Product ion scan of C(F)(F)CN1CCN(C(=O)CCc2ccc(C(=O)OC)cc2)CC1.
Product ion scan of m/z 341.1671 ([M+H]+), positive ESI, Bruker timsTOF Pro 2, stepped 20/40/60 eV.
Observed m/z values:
**S [above 30% of base peak]** 151.105 [C6H13F2N2+] 341.168 [C17H23F2N2O3+]
**M [5-30%]** 108.062 [C4H8F2N+] 131.050 147.081 121.065 [C8H9O+] 163.076 88.056 [C4H7FN+] 149.060 [C9H9O2+] 117.070 [C9H9+]
**W [below 5%]** 103.055 [C8H7+] 149.089 [C6H11F2N2+] 91.055 [C7H7+] 298.125 [C15H18F2NO3+] 115.055 [C9H7+] 309.141 [C16H19F2N2O2+]
CCS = 170.6
